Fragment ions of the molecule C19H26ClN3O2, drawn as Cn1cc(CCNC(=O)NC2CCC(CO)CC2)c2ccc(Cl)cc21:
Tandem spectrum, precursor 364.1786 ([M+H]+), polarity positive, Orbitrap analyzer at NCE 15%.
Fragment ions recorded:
strong (>30%): 192.057 [C11H11ClN+] 209.084 [C11H14ClN2+]
medium (5-30%): 130.123 [C7H16NO+] 364.178 [C19H27ClN3O2+]
weak (<5%): 235.063 [C12H12ClN2O+]
